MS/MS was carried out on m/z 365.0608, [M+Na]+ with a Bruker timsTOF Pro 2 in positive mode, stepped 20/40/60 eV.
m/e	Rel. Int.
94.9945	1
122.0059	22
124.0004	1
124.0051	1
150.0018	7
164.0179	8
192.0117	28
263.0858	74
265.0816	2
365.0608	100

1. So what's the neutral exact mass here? 342.0708
2. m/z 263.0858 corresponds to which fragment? C13H15N2O2S+
3. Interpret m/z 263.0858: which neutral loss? CH3NaO2S
4. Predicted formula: C14H18N2O4S2
5. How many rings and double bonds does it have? 7
6. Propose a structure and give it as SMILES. Cc1oc(-c2cccs2)nc1C(=O)N(C)C(C)CS(C)(=O)=O
